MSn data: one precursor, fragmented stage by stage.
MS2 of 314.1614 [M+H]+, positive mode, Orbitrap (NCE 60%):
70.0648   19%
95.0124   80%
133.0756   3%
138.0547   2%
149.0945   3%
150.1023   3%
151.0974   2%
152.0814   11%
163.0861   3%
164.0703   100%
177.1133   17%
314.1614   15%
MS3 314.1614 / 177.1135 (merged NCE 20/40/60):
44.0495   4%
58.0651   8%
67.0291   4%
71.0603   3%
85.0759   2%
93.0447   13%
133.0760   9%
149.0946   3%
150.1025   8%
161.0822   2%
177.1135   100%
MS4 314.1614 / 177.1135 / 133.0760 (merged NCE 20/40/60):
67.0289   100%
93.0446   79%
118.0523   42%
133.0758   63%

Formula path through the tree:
C16H20N5O2+, minus C7H7NO2 gives C9H13N4+, minus CH4N2 gives C8H9N2+
Molecular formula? C16H19N5O2
What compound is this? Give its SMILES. CC1CN=C2C=C(N3CCN(C(=O)c4ccco4)CC3)N=CN21
Compound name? 1-(FURAN-2-CARBONYL)-4-{3-METHYL-2H,3H-IMIDAZO[1,2-C]PYRIMIDIN-7-YL}PIPERAZINE
